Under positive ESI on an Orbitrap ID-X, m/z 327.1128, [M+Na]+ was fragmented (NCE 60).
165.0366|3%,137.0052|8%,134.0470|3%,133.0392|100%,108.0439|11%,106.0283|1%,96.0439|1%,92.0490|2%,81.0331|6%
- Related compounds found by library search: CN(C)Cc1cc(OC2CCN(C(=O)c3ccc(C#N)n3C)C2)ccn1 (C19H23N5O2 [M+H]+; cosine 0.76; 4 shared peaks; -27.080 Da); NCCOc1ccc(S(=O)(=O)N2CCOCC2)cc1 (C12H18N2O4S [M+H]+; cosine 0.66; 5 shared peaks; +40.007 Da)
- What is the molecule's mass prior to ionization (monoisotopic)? 304.1245
- Possible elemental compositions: C16H20N2O2S (-3.2 ppm), C10H19F3N2O5 (-3.4 ppm), C8H22ClFN6OS (-4.1 ppm), C16H17FN2O3 (+4.1 ppm); 22 CHNOPSFCl formulas within 5 ppm
- Molecular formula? C16H20N2O2S
- Peak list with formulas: 108.0439 C6H6NO+, 81.0331 C5H5O+
